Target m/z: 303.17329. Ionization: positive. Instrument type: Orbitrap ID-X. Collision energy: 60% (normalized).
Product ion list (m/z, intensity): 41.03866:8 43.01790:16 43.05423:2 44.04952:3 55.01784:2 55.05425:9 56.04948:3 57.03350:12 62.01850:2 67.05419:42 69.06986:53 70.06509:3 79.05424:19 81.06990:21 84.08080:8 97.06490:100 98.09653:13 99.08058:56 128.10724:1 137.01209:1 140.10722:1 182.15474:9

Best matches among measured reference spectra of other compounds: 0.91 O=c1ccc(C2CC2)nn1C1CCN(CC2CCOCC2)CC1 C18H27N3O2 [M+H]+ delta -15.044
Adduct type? [M+H]+
Formula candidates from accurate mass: C17H22F4 (+0.8 ppm), C14H26N2O3S (-1.3 ppm), C11H24F2N2O5 (+2.3 ppm), C22H22O (-3.5 ppm), C14H24ClFN4 (-4.4 ppm); 10 CHNOPSFCl formulas within 5 ppm
From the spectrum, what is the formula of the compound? C14H26N2O3S
Which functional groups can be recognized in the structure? tertiary amine; sulfonamide; piperidine
Structure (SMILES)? O=S(=O)(NC1CCN(CC2CCOCC2)CC1)C1CC1
